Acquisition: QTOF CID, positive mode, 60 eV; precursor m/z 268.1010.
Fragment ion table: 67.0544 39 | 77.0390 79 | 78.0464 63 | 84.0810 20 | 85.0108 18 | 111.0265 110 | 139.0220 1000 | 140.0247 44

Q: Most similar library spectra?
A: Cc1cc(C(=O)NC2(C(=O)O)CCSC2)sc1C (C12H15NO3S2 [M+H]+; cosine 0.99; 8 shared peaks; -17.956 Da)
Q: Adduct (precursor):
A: [M+H]+
Q: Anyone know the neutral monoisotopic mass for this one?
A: 267.0929
Q: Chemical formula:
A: C13H17NO3S
Q: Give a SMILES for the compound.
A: Cc1cc(C(=O)N2CCCCC2C(=O)O)sc1C
